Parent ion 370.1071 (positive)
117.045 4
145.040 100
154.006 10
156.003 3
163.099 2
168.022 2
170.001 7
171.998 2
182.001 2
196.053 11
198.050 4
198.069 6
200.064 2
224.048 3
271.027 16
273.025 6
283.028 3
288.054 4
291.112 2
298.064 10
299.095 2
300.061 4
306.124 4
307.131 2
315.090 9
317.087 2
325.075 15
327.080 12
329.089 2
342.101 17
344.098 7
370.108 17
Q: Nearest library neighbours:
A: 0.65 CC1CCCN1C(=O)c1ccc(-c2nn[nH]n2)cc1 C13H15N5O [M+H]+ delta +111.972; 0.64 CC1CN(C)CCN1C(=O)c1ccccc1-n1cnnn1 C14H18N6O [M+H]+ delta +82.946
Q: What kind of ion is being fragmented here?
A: [M+H]+
Q: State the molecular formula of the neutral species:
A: C18H16ClN5O2
Q: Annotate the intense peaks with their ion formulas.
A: 298.064 C17H13ClNO2+, 196.053 C10H11ClNO+, 154.006 C7H5ClNO+
Q: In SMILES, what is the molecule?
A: CCC1CN(C(=O)c2cccc(-n3cnnn3)c2)c2cccc(Cl)c2O1
Q: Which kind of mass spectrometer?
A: Bruker timsTOF Pro 2
Q: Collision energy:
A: 20 eV
Q: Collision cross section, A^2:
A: 186.4
